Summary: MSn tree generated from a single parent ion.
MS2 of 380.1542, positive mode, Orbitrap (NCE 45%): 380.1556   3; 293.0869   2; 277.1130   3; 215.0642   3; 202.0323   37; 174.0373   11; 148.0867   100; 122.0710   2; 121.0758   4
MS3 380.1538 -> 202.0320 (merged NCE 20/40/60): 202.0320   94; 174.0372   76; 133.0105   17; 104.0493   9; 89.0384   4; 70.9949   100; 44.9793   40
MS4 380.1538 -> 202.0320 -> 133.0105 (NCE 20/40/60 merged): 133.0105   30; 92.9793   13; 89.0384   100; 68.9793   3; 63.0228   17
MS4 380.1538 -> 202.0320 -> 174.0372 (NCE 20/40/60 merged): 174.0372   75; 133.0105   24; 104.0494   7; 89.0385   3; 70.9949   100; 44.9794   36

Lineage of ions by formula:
C20H22N5OS+ -(C9H14N4)-> C11H8NOS+ -(CO)-> C10H8NS+
Q: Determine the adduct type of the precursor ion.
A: [M+H]+
Q: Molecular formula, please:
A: C20H21N5OS
Q: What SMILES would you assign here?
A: Cc1ccc(N2CC(N(C)C(=O)c3sc(-c4ccccc4)nc3C)C2)nn1
